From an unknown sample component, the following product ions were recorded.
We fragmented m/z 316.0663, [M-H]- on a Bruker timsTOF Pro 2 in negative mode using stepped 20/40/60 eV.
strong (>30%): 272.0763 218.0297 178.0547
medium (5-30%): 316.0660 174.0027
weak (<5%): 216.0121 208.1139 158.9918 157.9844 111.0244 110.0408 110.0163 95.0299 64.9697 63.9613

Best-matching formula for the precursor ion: C13H15FNO5S-. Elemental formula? C13H16FNO5S. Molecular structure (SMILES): O=C(O)c1cc(F)cc(S(=O)(=O)NCCOC2CCC2)c1.
